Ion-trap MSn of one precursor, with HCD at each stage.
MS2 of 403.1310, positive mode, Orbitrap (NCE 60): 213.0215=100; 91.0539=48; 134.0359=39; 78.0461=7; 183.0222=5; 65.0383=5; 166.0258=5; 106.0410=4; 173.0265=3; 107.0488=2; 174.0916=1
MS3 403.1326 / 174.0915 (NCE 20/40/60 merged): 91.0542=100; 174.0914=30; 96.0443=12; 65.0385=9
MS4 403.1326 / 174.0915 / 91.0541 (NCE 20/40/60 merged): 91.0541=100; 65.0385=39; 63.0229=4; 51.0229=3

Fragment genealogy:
C20H23N2O5S+, minus C9H11NO4S gives C11H12NO+, minus C4H5NO gives C7H7+
Question: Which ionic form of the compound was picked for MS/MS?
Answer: [M+H]+
Question: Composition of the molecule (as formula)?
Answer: C20H22N2O5S
Question: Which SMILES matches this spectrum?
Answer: COc1ccc(S(C)(=O)=O)cc1C(=O)NC1CCN(Cc2ccccc2)C1=O
